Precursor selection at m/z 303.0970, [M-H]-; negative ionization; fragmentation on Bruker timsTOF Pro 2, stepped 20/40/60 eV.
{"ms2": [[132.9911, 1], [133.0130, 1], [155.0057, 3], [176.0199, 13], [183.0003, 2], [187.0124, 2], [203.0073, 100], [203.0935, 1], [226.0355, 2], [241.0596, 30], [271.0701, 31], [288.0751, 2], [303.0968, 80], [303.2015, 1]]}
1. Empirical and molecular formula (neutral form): C13H15F3N2O3
2. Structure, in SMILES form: COc1cc(C(F)(F)F)ncc1NC(=O)C1CCCOC1
3. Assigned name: N-[4-methoxy-6-(trifluoromethyl)pyridin-3-yl]oxane-3-carboxamide
